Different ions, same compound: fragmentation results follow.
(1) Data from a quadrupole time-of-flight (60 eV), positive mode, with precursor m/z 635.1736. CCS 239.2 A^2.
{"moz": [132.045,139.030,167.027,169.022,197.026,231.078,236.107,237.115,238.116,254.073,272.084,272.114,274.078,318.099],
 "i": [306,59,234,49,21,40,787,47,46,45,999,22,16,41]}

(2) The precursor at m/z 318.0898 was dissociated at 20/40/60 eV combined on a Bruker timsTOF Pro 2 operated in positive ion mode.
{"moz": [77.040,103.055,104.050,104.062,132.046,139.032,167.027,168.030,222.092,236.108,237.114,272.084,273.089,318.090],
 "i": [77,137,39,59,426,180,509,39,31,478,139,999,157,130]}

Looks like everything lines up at 317.0832 from 635.1736 as [2M+H]+, 317.0825 from 318.0898 as [M+H]+ neutral.
Suggest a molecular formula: C17H16ClNO3. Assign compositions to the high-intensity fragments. from the [M+H]+ precursor, 272.084 C16H15ClNO+; 236.108 C16H14NO+; 167.027 C9H8ClO+; 139.032 C8H8Cl+; 132.046 C8H6NO+. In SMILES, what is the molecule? Cc1cc(Cl)c(C(=O)Nc2cccc(CC(=O)O)c2)cc1C.
